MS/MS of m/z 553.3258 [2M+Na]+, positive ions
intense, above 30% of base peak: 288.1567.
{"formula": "C15H23NO3", "precursor_ion": "C30H46N2NaO6+", "instrument": "Bruker timsTOF Pro 2", "collision_energy": "20 eV", "ccs": "234.1"}
